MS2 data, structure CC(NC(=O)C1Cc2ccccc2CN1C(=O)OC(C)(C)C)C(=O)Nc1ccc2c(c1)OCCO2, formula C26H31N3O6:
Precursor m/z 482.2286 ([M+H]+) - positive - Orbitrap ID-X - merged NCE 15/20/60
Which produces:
44.049,2.6% (C2H6N+)|130.065,9.0% (C9H8N+)|132.080,100.0% (C9H10N+)|152.070,2.6% (C8H10NO2+)|203.118,9.7% (C12H15N2O+)|223.108,2.8% (C11H15N2O3+)|231.113,55.7% (C13H15N2O2+)|275.103,11.3% (C14H15N2O4+)|382.177,23.7% (C21H24N3O4+)
